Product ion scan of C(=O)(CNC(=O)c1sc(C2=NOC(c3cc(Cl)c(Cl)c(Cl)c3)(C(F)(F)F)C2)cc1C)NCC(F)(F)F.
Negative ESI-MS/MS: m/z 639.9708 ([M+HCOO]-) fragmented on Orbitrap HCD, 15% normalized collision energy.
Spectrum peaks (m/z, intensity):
mz:65.9988 int:2 <C3NO-> / mz:181.0222 int:10 / mz:593.9628 int:100 <C20H13Cl3F6N3O3S->
